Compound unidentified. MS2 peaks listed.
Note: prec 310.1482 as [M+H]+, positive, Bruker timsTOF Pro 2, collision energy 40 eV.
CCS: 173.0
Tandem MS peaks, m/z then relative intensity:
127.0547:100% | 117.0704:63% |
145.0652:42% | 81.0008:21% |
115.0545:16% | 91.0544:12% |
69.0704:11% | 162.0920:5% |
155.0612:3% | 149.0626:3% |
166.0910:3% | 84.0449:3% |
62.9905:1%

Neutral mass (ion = [M+H]+): 310.1482 - 1.0073 = 309.1409 Da.
Formula: C16H23NO3S, +3.4 ppm, RDBE 6 (one of 24 candidates at 10 ppm).
Formulas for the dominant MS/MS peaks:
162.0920 C10H12NO+, loss of C6H12O2S
145.0652 C10H9O+, loss of C6H15NO2S
127.0547 C10H7+, loss of C6H17NO3S
117.0704 C9H9+, loss of C7H15NO3S
115.0545 C9H7+, loss of C7H17NO3S
91.0544 C7H7+, loss of C9H17NO3S; benzyl/tropylium
81.0008 CH5O2S+, loss of C15H19NO
69.0704 C5H9+, loss of C11H15NO3S
Fragment-to-structure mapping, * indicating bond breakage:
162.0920 *NC(=O)C1CC1c1ccccc1
145.0652 *C(=O)C1CC1c1ccccc1
117.0704 *C1CC1c1ccccc1
115.0545 *C1CC1c1ccccc1
Pretty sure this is O=C(NC(C)(C)CCS(C)(=O)=O)C1CC1c1ccccc1 - formula checks out as C16H23NO3S.
